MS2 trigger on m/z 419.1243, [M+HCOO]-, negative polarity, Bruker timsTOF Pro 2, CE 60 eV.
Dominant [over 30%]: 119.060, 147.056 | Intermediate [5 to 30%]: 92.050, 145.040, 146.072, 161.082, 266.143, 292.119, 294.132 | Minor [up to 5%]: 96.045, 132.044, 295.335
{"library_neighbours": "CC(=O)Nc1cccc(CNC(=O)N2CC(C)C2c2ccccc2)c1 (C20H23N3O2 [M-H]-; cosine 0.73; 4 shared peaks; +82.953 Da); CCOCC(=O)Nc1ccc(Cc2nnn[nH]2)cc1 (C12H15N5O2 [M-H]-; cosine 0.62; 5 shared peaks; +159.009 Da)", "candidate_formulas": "C17H19ClN6O2 (+0.8 ppm), C15H23N2O7P (+4.8 ppm), C20H23FN2S2 (-6.9 ppm), C15H26F3O3PS (-8.4 ppm), C16H24FN2O3PS (+8.5 ppm); 116 CHNOPSFCl formulas within 10 ppm", "formula": "C17H19ClN6O2", "precursor_ion": "C18H20ClN6O4-", "smiles": "n1cc(Cl)c(C(=O)NCc2cccc(NC(N)=O)c2)nc1N1CCCC1"}
